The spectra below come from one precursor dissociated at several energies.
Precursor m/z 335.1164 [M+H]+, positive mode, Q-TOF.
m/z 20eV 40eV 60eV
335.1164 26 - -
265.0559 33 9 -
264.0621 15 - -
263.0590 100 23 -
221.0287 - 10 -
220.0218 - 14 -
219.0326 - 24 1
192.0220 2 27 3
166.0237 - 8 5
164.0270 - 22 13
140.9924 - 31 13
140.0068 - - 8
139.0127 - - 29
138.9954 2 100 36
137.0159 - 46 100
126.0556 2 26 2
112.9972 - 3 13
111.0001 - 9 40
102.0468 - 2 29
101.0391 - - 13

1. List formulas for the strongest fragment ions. 263.0590 C13H12ClN2O2+; 219.0326 C11H8ClN2O+; 192.0220 C10H7ClNO+; 164.0270 C9H7ClN+; 126.0556 C6H8NO2+; 111.0001 C6H4Cl+
2. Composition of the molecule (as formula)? C17H19ClN2O3
3. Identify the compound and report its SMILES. CC1(C)COCCN1C(=O)Cc1coc(-c2ccc(Cl)cc2)n1
